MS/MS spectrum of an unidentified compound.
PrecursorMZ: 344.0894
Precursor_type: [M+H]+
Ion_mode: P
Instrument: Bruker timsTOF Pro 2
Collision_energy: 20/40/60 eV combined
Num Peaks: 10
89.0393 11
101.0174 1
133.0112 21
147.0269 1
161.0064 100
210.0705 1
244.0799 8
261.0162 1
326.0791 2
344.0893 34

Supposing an [M+H]+ ion, M works out to 344.0894 - 1.0073 = 343.0821 Da.
Taking C17H17N3OS2 from the 89 candidates at 10 ppm (+2.4 ppm error, RDBE 11).
Product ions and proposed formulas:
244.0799 C14H14NOS+, loss of C3H4N2S
161.0064 C9H5OS+, loss of C8H13N3S
133.0112 C8H5S+, loss of C9H13N3OS
Observed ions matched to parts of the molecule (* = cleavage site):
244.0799 *C1CCN(C(=O)c2cc3ccccc3s2)CC1
161.0064 *C(=O)c1cc2ccccc2s1
133.0112 *c1cc2ccccc2s1
We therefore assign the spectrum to O=C(c1cc2ccccc2s1)N1CCC(Nc2nccs2)CC1, a compound of formula C17H17N3OS2.
